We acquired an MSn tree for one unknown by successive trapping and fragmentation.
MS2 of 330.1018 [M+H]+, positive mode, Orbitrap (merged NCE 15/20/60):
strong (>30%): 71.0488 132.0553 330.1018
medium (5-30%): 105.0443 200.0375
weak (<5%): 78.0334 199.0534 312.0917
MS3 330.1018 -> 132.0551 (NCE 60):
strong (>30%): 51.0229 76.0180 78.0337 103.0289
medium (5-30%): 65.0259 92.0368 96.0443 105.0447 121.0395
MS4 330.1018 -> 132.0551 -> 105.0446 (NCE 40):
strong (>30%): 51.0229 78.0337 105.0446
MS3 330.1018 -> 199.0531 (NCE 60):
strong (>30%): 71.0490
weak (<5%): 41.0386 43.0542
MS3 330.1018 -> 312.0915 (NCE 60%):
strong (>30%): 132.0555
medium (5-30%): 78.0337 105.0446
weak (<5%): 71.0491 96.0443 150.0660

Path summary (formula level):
C15H16N5O2S+ -(C8H10N2O2S)-> C7H6N3+ -(CHN)-> C6H5N2+
C15H16N5O2S+ -(C7H5N3)-> C8H11N2O2S+
C15H16N5O2S+ -(H2O)-> C15H14N5OS+
1. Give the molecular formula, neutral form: C15H15N5O2S
2. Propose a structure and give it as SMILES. O=C(NCc1nc2ncccc2[nH]1)c1csc(C2CCCO2)n1
